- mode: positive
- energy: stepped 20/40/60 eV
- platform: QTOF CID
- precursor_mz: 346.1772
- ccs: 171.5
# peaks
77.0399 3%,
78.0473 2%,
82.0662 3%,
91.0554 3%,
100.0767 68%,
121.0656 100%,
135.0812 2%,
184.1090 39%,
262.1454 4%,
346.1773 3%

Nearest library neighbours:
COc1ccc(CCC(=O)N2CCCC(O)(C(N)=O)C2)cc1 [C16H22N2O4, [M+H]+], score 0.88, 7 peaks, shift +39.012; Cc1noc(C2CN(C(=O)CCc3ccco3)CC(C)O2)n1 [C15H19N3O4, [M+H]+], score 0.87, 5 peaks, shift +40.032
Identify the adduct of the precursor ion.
[M+H]+
Possible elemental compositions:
C11H20F5N7 (-0.3 ppm), C14H30F2NO2PS (-1.1 ppm), C18H23N3O4 (+3.1 ppm), C14H29ClFNO5 (-5.5 ppm), C13H24ClN7O2 (+5.6 ppm); 48 CHNOPSFCl formulas within 10 ppm
Top-ranked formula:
C18H23N3O4
Interpreted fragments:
184.1090 C8H14N3O2+; 121.0656 C8H9O+; 100.0767 C5H10NO+
Annotation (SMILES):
COc1ccc(CCC(=O)N2CCOC(C)C2c2nc(C)no2)cc1
